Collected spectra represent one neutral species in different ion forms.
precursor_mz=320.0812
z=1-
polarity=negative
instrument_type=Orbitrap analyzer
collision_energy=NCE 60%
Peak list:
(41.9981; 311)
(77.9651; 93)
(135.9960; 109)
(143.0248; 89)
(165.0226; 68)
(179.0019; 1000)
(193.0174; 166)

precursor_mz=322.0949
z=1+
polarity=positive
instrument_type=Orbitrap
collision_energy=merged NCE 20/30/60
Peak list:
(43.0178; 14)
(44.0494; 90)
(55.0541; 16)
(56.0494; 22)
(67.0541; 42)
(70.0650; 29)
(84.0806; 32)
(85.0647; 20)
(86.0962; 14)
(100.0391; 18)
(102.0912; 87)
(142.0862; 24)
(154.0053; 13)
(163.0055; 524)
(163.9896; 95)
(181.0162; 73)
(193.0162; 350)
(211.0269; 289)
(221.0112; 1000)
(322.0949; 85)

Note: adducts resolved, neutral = 321.0885 from 320.0812 as [M-H]-, 321.0876 from 322.0949 as [M+H]+.
Formula: C15H16ClN3O3
Which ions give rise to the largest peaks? from the [M+H]+ precursor, 221.0112 C10H6ClN2O2+; 193.0162 C9H6ClN2O+; 163.9896 C8H3ClNO+; 163.0055 C8H4ClN2+; 44.0494 C2H6N+
Assigned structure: n1cn(CC(=O)NCC2CCCO2)c(=O)c2ccc(Cl)cc12
